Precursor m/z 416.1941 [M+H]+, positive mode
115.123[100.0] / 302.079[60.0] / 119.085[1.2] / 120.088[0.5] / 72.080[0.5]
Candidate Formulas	C22H35Cl2NS (+0.2 ppm), C23H24F3N3O (-0.8 ppm), C17H29ClF3N3O3 (+4.5 ppm), C23H30ClN3S (+4.6 ppm); 52 CHNOPSFCl formulas within 5 ppm
Formula	C23H24F3N3O
Fragments	302.079 C17H11F3NO+; 115.123 C6H15N2+
Smiles	CCN1CCN(C(c2ccc(C(F)(F)F)cc2)c2ccc3cccnc3c2O)CC1
Instrument	Orbitrap ID-X
Collision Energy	NCE 20%
